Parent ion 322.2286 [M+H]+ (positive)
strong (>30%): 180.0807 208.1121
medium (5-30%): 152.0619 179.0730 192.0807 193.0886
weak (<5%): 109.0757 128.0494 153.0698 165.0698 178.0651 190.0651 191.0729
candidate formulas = C18H28FN3O (-1.0 ppm), C21H27N3 (+2.6 ppm), C20H32ClN (-3.1 ppm), C11H25F2N9 (+3.8 ppm), C15H29F2N3O2 (-4.5 ppm); 6 CHNOPSFCl formulas within 5 ppm
formula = C21H27N3
fragments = 208.1121 C15H14N+, 193.0886 C14H11N+, 180.0807 C13H10N+
rdbe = 10
smiles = CCn1c2ccccc2c2cc(CNCC3CCNCC3)ccc21
instrument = Orbitrap ID-X, MSn scans merged into one pseudo-MS2
collision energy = NCE 15/20/40/60 merged
